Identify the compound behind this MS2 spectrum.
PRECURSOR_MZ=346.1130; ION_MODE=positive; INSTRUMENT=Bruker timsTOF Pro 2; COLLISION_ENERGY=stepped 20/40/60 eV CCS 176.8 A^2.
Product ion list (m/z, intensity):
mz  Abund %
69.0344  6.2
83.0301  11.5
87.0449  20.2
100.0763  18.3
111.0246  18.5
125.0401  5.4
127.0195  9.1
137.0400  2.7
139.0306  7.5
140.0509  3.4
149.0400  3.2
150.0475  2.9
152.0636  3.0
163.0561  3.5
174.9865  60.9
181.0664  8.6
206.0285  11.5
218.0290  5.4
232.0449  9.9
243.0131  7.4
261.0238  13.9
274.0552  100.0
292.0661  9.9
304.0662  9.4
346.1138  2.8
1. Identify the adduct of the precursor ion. [M+H]+
2. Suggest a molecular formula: C15H20FNO5S
3. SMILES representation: CN(C1CCC1)S(=O)(=O)c1ccc(OCCCC(=O)O)c(F)c1
4. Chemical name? 4-{4-[cyclobutyl(methyl)sulfamoyl]-2-fluorophenoxy}butanoic acid
